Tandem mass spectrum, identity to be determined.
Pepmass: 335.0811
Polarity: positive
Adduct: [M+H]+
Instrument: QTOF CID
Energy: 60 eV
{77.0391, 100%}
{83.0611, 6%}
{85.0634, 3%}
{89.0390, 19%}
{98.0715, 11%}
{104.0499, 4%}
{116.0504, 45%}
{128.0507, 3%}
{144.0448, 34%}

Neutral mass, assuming [M+H]+: 335.0811 - 1.0073 = 334.0738 Da.
Taking C14H14N4O4S from the 98 candidates at 10 ppm (+0.7 ppm error, RDBE 10).
The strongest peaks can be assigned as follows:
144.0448 C9H6NO+, loss of C5H9N3O3S
128.0507 C9H6N+, loss of C5H9N3O4S
116.0504 C8H6N+, loss of C6H9N3O4S
77.0391 C6H5+, loss of C8H10N4O4S; phenyl
Observed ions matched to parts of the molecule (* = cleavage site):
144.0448 *c1cc(-c2ccccc2)no1
77.0391 *c1ccccc1
The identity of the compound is CN(C)S(=O)(=O)Cc1noc(-c2cc(-c3ccccc3)no2)n1, formula C14H14N4O4S.
